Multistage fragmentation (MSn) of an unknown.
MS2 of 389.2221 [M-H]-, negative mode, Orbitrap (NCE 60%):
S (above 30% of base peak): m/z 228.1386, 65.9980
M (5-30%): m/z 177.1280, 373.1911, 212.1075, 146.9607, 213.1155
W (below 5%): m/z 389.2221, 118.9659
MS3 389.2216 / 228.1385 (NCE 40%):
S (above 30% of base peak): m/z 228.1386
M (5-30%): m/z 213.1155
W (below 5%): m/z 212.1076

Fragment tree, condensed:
C25H29N2O2-, minus C10H11NO gives C15H18NO-
Which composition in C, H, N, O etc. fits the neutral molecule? C25H30N2O2. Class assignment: Cinnamic acids and derivatives / Hydroxycinnamic acids and derivatives. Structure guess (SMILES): CC(C)c1cc(C=C(C#N)C(=O)NCCCc2ccccc2)cc(C(C)C)c1O.
